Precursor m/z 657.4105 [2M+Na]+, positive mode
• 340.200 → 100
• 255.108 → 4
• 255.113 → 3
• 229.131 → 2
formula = C18H27N3O2
fragments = 340.200 C18H27N3NaO2+
smiles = c1cc(OC)cc(N2CCC(CNC(=O)NC3CCCC3)C2)c1
instrument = Bruker timsTOF Pro 2
collision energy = 60 eV
ccs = 244.2
